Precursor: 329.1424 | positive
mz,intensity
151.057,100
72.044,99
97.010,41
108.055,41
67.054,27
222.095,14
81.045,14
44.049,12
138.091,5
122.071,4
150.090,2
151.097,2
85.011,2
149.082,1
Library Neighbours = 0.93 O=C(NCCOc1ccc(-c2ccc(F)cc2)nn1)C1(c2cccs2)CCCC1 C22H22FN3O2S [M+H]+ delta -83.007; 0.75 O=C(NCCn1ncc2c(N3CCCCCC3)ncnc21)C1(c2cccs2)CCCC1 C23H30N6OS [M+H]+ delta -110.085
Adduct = [M+H]+
Formula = C17H20N4OS
Groups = amide; thiophene; imidazole; pyrazole
Smiles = O=C(NCCn1ccn2nccc12)C1(c2cccs2)CCCC1
Instrument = Orbitrap ID-X
Collision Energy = 60% (normalized)
